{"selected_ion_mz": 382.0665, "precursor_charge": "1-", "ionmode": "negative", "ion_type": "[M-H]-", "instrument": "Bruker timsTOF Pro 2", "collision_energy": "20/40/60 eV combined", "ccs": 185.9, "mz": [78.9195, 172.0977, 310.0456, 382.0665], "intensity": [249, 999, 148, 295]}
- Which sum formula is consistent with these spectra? C17H22BrNO4
- Which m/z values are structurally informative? 78.9195 = bromide
- Structure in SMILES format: O=C(O)CCN(C(=O)CCc1ccccc1Br)C1CCOCC1
